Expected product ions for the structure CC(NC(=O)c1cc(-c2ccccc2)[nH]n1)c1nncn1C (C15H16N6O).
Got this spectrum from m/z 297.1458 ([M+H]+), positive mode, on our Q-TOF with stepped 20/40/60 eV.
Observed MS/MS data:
[84.0562, 23], [89.0394, 3], [110.0720, 18], [115.0549, 11], [116.0500, 21], [127.0984, 6], [171.0558, 100], [214.0981, 14], [297.1463, 39]
